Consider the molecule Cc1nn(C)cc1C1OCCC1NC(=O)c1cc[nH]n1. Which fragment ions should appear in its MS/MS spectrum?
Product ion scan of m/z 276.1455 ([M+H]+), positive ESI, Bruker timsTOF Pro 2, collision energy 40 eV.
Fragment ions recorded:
s (above 30% of base peak): 95.0242 [C4H3N2O+]
m (5-30%): 109.0763 [C6H9N2+]	123.0919 [C7H11N2+]	132.0685 [C8H8N2+]	135.0920 [C8H11N2+]	137.0712 [C7H9N2O+]	147.0918 [C9H11N2+]	152.1196 [C8H14N3+]	162.0670 [C8H8N3O+]	164.1186 [C9H14N3+]
w (below 5%): 86.0600 [C4H8NO+]	97.0764 [C5H9N2+]	106.0646 [C7H8N+]	107.0613 [C6H7N2+]	119.0604 [C7H7N2+]	121.0768 [C7H9N2+]	137.1077 [C8H13N2+]	149.0953	165.1019 [C9H13N2O+]	182.1284 [C9H16N3O+]
CCS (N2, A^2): 164.6
